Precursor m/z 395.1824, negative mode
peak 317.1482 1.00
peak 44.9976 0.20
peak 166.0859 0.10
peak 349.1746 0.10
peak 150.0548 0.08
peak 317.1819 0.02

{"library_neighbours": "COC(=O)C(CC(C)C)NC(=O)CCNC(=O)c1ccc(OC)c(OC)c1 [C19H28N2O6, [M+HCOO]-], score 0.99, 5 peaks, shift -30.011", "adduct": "[M+HCOO]-", "neutral_mass": "350.1842", "candidate_formulas": "C18H26N2O5 (+0.1 ppm), C17H32FO2PS (-0.8 ppm), C12H27N6O4P (+3.0 ppm); 20 CHNOPSFCl formulas within 5 ppm", "formula": "C18H26N2O5", "smiles": "CC(C)CC(NC(=O)CCNC(=O)c1cccc(OC)c1)C(=O)OC", "instrument": "Orbitrap ID-X", "collision_energy": "NCE 15"}
